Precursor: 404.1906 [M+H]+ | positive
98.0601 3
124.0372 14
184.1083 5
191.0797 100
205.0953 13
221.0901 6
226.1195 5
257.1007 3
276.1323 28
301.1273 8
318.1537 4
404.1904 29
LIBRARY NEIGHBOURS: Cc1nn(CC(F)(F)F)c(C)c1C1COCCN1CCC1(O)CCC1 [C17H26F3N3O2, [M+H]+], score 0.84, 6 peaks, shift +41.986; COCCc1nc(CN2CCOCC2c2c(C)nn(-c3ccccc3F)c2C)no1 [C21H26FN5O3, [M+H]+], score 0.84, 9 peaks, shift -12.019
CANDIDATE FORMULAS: C17H24F3N5O3 (+0.5 ppm), C16H31F2NO6S (-1.7 ppm), C12H31ClN7O4P (-7.5 ppm), C16H26FN5O6 (-8.4 ppm); 93 CHNOPSFCl formulas within 10 ppm
FORMULA: C17H24F3N5O3
FRAGMENTS: 276.1323 C12H17F3N3O+, 205.0953 C9H12F3N2+, 191.0797 C8H10F3N2+
SMILES: COCCc1nc(CN2CCOCC2c2c(C)nn(CC(F)(F)F)c2C)no1
INSTRUMENT: Bruker timsTOF Pro 2
COLLISION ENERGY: 20/40/60 eV combined
CCS: 188.9
